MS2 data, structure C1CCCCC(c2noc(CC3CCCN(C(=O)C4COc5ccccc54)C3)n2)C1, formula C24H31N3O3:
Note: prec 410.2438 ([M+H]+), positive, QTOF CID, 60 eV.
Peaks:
91.0547:100[C7H7+] 126.0920:54[C7H12NO+] 119.0497:52[C8H7O+] 139.1236:44[C8H15N2+] 108.0811:7[C7H10N+] 83.0496:6[C5H7O+] 80.0499:5[C5H6N+] 109.0655:4[C7H9O+]
Ion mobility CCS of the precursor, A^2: 200.1
